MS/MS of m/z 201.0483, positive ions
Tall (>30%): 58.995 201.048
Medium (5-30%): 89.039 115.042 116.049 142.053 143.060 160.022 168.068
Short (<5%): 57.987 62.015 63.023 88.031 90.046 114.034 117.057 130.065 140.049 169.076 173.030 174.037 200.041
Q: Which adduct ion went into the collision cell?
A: [M+H]+
Q: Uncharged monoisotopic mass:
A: 200.0408
Q: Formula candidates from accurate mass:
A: C11H8N2S (+1.0 ppm), C10H10ClFO (+3.0 ppm), C8H9FN2OS (-4.7 ppm); 7 CHNOPSFCl formulas within 5 ppm
Q: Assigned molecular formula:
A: C11H8N2S
Q: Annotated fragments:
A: 116.049 C8H6N+; 115.042 C8H5N+; 114.034 C8H4N+
Q: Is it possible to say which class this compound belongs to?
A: Indoles and derivatives / Indoles
Q: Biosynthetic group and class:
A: Alkaloids > Tryptophan alkaloids
Q: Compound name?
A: Camalexin
Q: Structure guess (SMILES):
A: c1ccc2c(-c3nccs3)c[nH]c2c1
Q: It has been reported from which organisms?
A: Camelina sativa, Arabidopsis thaliana
Q: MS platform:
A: Orbitrap ID-X, MSn scans merged into one pseudo-MS2
Q: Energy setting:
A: NCE 20/40/60 merged
